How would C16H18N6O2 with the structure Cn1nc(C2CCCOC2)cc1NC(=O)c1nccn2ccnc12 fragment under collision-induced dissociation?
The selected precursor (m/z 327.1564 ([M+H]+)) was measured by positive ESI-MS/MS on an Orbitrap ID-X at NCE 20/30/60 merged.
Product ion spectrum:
+ <5%:
67.0541 [C5H7+], 93.0446 [C5H5N2+], 162.0662 [C8H8N3O+]
++ 5-30%:
190.0976 [C10H12N3O+]
+++ >30%:
120.0556 [C6H6N3+], 136.0504 [C6H6N3O+], 208.1083 [C10H14N3O2+], 327.1566 [C16H19N6O2+]
